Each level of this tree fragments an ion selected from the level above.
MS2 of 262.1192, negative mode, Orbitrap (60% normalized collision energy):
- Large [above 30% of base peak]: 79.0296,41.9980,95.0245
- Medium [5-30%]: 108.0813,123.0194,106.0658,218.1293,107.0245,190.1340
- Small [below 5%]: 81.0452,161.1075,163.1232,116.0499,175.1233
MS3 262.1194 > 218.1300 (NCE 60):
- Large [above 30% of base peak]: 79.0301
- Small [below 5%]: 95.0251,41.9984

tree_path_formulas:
C13H16N3O3- -(CO2)-> C12H16N3O-
Question: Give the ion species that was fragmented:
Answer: [M-H]-
Question: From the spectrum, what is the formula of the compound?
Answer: C13H17N3O3
Question: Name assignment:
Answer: (S)-2-cyclohexyl-2-(pyrazine-2-carboxamido)acetic acid
Question: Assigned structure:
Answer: O=C(NC(C(=O)O)C1CCCCC1)c1cnccn1
